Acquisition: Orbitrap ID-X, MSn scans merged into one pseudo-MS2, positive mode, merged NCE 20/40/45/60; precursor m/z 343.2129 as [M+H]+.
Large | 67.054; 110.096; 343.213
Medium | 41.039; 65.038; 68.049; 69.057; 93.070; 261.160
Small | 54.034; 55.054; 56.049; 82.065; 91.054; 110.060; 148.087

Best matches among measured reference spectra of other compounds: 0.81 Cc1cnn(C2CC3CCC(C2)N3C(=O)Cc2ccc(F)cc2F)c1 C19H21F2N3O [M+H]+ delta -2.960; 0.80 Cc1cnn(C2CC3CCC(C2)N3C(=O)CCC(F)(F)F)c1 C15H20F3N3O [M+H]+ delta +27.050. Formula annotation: C19H26N4O2. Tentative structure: C1C2CCC(CC1n1cc(C)cn1)N2C(=O)CCc1c(C)noc1C.
